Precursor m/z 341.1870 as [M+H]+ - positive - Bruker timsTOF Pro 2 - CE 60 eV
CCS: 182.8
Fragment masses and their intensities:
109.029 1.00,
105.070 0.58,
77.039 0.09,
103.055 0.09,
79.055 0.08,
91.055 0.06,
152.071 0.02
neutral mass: 340.1787
candidate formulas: C14H30Cl2N4O (+0.2 ppm), C20H24N2O3 (+3.0 ppm), C12H28N4O5S (+4.9 ppm), C15H30FO5P (-5.2 ppm); 41 CHNOPSFCl formulas within 10 ppm
formula: C20H24N2O3
fragments: 109.029 C6H5O2+, 105.070 C8H9+, 77.039 C6H5+
diagnostic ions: 91.055 = benzyl/tropylium, 77.039 = phenyl
rdbe: 10
smiles: Cc1ccc(C(=O)N2CCN(C(=O)CC(C)c3ccccc3)CC2)o1
